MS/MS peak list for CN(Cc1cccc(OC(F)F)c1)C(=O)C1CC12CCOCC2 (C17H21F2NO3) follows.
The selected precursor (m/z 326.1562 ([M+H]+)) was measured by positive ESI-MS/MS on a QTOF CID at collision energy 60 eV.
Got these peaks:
77.0386 36
79.0543 9
83.0292 32
89.0387 3
91.0541 20
93.0701 4
107.0493 69
109.0451 100
157.0466 66
CCS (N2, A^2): 169.1
